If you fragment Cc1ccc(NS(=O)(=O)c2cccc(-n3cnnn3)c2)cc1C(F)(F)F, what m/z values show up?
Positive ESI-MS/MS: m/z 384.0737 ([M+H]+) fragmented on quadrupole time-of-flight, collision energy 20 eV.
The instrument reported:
{"ms2": [[117.045, 17], [118.053, 23], [119.061, 74], [127.036, 5], [174.053, 100], [181.008, 8], [252.096, 5], [272.100, 9], [321.051, 11], [336.060, 3], [336.066, 3], [341.057, 12], [384.074, 42]]}
